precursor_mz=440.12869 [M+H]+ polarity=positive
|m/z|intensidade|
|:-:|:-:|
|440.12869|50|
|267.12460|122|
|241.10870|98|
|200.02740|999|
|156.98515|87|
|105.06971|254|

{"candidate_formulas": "C22H19ClFN5O2 (+0.6 ppm), C24H23Cl2N3O (-0.9 ppm), C27H18FNO4 (-1.3 ppm), C14H26ClN7O3S2 (-2.9 ppm); 119 CHNOPSFCl formulas within 5 ppm", "formula": "C22H19ClFN5O2", "fragments": "267.12460 C15H15N4O+; 200.02740 C9H8ClFNO+; 105.06971 C8H9+", "smiles": "Cc1cccc(Cn2cnc3c(cnn3CCNC(=O)c3c(F)cccc3Cl)c2=O)c1", "instrument": "Orbitrap ID-X", "collision_energy": "NCE 30%"}
